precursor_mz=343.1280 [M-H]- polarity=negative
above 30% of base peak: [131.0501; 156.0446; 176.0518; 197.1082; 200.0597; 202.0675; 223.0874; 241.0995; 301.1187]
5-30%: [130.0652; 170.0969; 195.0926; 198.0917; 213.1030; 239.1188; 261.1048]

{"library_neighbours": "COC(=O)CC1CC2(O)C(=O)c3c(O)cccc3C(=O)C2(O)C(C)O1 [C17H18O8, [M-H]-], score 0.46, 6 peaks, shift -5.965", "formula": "C16H19F3N2O3", "precursor_ion": "C16H18F3N2O3-", "fragments": "202.0675 C12H9FNO-; 197.1082 C13H13N2-; 131.0501 C9H7O-", "smiles": "CC(=O)N1CC(O)CC1C(=O)NC(c1cccc(C)c1)C(F)(F)F", "name": "(2R,4R)-1-acetyl-4-hydroxy-N-[2,2,2-trifluoro-1-(3-methylphenyl)ethyl]pyrrolidine-2-carboxamide", "instrument": "Bruker timsTOF Pro 2", "collision_energy": "40 eV", "ccs": "175.6"}
